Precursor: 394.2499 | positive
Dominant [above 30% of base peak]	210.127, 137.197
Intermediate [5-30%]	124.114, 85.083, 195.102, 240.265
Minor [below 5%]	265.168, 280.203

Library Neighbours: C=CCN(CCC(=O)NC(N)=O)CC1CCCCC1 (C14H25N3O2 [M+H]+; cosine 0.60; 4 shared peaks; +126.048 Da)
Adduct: [M+H]+
Candidate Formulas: C15H33FN7O2P (+2.3 ppm), C24H31N3O2 (+2.5 ppm), C21H32F5N (-7.3 ppm), C17H36FN5S2 (+7.6 ppm); 37 CHNOPSFCl formulas within 10 ppm
Formula: C24H31N3O2
Groups: alcohol; aniline nitrogen; urea; benzene ring; piperidine
Smiles: CCN(c1ccccc1)c1ccc(CNC(=O)N2CCC(O)(C3CC3)CC2)cc1
Instrument: Bruker timsTOF Pro 2
Collision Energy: stepped 20/40/60 eV
Ccs: 288.5
